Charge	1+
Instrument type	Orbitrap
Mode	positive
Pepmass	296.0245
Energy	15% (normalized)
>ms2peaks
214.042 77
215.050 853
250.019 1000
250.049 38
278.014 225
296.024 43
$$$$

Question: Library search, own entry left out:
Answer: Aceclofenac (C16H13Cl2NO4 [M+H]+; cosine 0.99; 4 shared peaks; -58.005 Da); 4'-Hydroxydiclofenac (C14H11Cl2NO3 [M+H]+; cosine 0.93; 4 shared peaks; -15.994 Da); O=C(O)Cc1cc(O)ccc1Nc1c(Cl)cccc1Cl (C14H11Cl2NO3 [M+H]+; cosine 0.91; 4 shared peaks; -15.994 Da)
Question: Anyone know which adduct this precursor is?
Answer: [M+H]+
Question: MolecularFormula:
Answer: C14H11Cl2NO2
Question: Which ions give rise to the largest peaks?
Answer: 278.014 C14H10Cl2NO+, 250.019 C13H10Cl2N+, 215.050 C13H10ClN+
Question: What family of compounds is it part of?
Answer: Halobenzenes
Question: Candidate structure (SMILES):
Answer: O=C(O)Cc1ccccc1Nc1c(Cl)cccc1Cl
Question: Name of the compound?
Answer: diclofenac
